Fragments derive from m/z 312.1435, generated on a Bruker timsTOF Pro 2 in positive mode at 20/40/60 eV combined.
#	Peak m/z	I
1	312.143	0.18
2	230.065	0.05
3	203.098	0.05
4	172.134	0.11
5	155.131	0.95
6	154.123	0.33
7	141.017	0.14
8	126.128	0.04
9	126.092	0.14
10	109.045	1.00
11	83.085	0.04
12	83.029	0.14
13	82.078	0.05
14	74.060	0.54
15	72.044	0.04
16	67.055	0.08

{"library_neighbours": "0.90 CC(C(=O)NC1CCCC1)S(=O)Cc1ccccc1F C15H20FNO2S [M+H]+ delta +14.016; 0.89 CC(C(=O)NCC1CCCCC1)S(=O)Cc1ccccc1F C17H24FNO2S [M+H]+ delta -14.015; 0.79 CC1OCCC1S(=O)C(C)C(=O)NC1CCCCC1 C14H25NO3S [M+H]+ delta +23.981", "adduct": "[M+H]+", "formula": "C16H22FNO2S", "fragments": "155.131 C9H17NO+; 154.123 C9H16NO+; 126.092 C7H12NO+; 109.045 C7H6F+; 74.060 C3H8NO+", "rdbe": "6", "smiles": "CC(C(=O)NC1CCCCC1)S(=O)Cc1cccc(F)c1", "name": "N-cyclohexyl-2-[(3-fluorophenyl)methanesulfinyl]propanamide"}
